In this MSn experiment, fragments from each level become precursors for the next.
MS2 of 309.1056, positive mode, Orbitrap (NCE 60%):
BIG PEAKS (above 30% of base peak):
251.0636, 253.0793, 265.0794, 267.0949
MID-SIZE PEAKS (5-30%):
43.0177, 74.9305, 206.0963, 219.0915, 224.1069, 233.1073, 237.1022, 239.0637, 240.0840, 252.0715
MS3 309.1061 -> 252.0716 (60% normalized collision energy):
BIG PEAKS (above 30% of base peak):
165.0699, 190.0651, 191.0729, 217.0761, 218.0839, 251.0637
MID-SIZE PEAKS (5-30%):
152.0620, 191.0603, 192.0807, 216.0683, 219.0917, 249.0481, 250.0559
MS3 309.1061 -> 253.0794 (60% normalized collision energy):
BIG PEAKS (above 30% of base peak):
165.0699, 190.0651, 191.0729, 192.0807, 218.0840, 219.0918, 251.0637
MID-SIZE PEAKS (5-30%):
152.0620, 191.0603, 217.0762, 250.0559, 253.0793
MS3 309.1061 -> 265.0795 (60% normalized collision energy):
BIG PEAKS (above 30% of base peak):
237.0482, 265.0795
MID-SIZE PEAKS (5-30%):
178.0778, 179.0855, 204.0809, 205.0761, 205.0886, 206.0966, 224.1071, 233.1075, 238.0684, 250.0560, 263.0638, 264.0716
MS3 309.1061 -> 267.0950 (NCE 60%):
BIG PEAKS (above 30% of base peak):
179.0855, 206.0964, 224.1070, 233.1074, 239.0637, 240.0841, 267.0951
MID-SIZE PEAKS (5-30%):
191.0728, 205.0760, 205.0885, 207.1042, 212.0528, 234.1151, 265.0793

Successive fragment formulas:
C18H17N2OS+ -(C3H5O)-> C15H12N2S+
C18H17N2OS+ -(C3H4O)-> C15H13N2S+
C18H17N2OS+ -(C2H4O)-> C16H13N2S+
C18H17N2OS+ -(C2H2O)-> C16H15N2S+
Adduct: [M+H]+
Formula: C18H16N2OS
Smiles: CC(=O)CSc1nc2c(c(-c3ccccc3)c1C#N)CCC2
